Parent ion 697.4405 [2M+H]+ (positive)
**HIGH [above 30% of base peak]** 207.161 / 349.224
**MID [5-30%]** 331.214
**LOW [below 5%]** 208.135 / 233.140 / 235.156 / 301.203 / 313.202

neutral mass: 348.2161
formula: C18H28N4O3
smiles: O=C(C(O)C1CCOCC1)N1CCC(c2nnc3n2CCCC3)CC1
instrument: Bruker timsTOF Pro 2
collision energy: 60 eV
ccs: 263.3
